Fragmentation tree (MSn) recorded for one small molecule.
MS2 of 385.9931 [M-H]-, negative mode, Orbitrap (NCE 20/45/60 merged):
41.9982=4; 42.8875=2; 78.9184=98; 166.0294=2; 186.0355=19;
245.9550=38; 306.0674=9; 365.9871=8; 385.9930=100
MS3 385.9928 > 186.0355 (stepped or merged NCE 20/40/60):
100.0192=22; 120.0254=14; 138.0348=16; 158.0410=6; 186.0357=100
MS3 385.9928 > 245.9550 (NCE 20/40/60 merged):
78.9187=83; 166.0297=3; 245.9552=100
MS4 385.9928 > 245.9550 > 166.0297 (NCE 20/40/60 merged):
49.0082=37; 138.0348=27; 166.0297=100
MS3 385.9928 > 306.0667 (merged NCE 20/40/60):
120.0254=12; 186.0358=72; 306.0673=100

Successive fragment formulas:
C17H10BrFN3O2- -(C6H5FN2O)-> C11H5BrNO- -(BrH)-> C11H4NO-
C17H10BrFN3O2- -(BrH)-> C17H9FN3O2-
FORMULA: C17H11BrFN3O2
CLASS: Carbonyl compounds
SMILES: c1c(C(=O)c2c(F)cccc2Br)c[nH]c1C(=O)Nc1cccnc1
NAME: ERK5-IN-2
